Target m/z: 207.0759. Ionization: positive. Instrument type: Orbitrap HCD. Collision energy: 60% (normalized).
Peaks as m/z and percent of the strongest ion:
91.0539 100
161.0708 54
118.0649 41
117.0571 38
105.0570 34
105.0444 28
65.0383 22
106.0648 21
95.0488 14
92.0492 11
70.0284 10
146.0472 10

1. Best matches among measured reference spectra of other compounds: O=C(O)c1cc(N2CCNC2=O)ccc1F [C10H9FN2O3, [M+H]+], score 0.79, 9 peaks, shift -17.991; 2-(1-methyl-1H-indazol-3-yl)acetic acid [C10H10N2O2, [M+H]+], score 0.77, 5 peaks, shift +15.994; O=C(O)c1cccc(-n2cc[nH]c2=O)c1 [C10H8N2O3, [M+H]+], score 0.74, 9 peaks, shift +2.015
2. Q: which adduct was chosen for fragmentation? [M+H]+
3. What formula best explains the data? C10H10N2O3
4. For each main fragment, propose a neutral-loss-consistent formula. 161.0708 C9H9N2O+, 118.0649 C8H8N+, 117.0571 C8H7N+, 105.0570 C7H7N+, 105.0444 C6H5N2+
5. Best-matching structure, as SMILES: O=C(O)c1cccc(N2CCNC2=O)c1
